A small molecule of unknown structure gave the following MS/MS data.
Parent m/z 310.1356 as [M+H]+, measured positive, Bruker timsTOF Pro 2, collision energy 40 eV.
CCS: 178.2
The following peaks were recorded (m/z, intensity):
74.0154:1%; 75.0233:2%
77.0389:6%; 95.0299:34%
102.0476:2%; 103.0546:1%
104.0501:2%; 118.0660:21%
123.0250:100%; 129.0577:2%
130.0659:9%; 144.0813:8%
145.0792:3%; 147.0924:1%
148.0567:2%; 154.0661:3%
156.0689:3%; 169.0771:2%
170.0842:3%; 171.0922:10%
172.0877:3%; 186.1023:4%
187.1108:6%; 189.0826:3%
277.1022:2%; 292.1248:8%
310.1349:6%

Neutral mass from [M+H]+: 310.1356 - 1.0073 = 309.1283 Da.
Mass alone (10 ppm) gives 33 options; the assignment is C18H16FN3O, error +1.9 ppm, RDBE 12.
Main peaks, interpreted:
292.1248 C18H15FN3+, loss of water (H2O)
186.1023 C11H12N3+, loss of C7H5FO
171.0922 C11H11N2+, loss of C7H6FNO
170.0842 C11H10N2+, loss of C7H7FNO
123.0250 C7H4FO+, loss of C11H13N3
95.0299 C6H4F+, loss of C12H13N3O
77.0389 C6H5+, loss of C12H12FN3O; phenyl
Substructure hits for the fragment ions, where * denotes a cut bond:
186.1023 *Nc1c(C)nn(-c2ccccc2)c1C
171.0922 *c1c(C)nn(-c2ccccc2)c1C
170.0842 *c1c(C)nn(-c2ccccc2)c1C
123.0250 *C(=O)c1cccc(F)c1
The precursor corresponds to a C18H16FN3O species with structure Cc1nn(-c2ccccc2)c(C)c1NC(=O)c1cccc(F)c1.
